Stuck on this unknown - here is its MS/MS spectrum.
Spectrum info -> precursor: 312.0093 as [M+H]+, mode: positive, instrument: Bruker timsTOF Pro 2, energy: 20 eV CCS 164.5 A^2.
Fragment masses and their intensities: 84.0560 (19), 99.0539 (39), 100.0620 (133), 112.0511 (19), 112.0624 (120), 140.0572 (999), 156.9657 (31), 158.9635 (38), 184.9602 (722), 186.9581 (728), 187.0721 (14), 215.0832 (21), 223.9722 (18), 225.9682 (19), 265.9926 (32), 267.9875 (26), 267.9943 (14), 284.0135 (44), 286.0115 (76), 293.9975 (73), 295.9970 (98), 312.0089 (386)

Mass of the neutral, [M+H]+ basis: 312.0093 - 1.0073 = 311.0020 Da
Elemental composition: C10H10BrN5O2, +0.8 ppm, RDBE 8.
Fragment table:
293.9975 C10H9BrN5O+, loss of water (H2O)
284.0135 C9H11BrN5O+, loss of carbon monoxide (CO)
184.9602 C7H6BrO+, loss of C3H5N5O
156.9657 C6H6Br+, loss of C4H5N5O2
140.0572 C4H6N5O+, loss of C6H5BrO
112.0624 C3H6N5+, loss of C7H5BrO2
100.0620 C2H6N5+, loss of C8H5BrO2
Match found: C10H10BrN5O2 / Cn1nnc(NC(=O)COc2ccc(Br)cc2)n1
